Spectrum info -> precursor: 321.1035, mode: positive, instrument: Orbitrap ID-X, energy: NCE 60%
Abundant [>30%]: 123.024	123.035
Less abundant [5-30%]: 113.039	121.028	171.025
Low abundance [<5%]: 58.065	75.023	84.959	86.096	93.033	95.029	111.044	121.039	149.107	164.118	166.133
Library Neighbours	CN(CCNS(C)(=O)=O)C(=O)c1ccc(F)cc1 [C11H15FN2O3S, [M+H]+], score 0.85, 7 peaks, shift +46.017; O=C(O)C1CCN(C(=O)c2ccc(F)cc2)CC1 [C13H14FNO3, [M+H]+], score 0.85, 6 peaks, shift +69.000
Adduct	[M+H]+
Neutral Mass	320.0972
Formula	C16H14F2N2O3
Fragments	171.025 C8H5F2O2+; 123.024 C7H4FO+; 121.028 C7H5O2+
Groups	amide, benzene ring, pyridine
Smiles	CC1CN(C(=O)c2ccccc2OC(F)F)c2cccnc2O1
